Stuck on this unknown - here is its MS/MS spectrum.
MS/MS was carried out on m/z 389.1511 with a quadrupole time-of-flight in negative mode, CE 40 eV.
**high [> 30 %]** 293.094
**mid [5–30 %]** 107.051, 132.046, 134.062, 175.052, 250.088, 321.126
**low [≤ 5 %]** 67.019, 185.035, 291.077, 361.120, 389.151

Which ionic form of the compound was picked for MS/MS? [M-H]-
Composition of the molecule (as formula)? C23H22N2O4
Structure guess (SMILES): C1(NC(=O)c2ccc(C)c(NC(=O)c3ccco3)c2)CCOc2c(C)cccc21
